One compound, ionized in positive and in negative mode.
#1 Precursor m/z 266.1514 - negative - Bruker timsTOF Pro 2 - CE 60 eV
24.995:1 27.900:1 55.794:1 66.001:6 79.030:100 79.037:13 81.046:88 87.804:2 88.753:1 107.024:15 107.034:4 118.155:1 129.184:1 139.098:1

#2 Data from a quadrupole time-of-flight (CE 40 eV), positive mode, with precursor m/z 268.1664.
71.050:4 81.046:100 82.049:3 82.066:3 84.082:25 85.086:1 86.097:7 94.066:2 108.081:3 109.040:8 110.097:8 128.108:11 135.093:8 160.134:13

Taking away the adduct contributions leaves 267.1587 from 266.1514 as [M-H]-; 267.1591 from 268.1664 as [M+H]+.
{"formula": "C13H21N3O3", "fragments": "from the [M+H]+ precursor, 160.134 C8H18NO2+, 128.108 C7H14NO+, 109.040 C5H5N2O+, 84.082 C5H10N+, 81.046 C4H5N2+", "smiles": "COCC1CN(C(=O)Cc2ccn[nH]2)CC(C)(C)O1"}
